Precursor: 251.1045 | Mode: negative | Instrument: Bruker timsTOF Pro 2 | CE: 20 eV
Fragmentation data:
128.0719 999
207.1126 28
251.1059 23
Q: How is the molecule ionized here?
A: [M-H]-
Q: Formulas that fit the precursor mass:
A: C12H22ClFS (+1.2 ppm), C12H16N2O4 (+3.1 ppm), C10H13FN6O (-6.8 ppm); 14 CHNOPSFCl formulas within 10 ppm
Q: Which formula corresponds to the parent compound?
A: C12H16N2O4
Q: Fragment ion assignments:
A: 128.0719 C6H10NO2-
Q: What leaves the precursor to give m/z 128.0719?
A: C6H5NO2
Q: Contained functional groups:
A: carboxylic acid, amide, piperidine
Q: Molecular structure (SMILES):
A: Cc1cc(CC(=O)N2CCCC(C(=O)O)C2)no1
